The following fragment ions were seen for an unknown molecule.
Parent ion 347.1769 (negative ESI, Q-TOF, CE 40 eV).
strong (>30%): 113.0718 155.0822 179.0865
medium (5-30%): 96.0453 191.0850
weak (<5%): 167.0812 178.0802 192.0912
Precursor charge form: [M-H]-
Anyone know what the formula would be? C22H24N2O2
What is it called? 4-(9H-fluoren-3-yl)-N-(6-oxopiperidin-3-yl)butanamide
Annotation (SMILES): O=C1CCC(NC(=O)CCCc2ccc3c(c2)-c2ccccc2C3)CN1
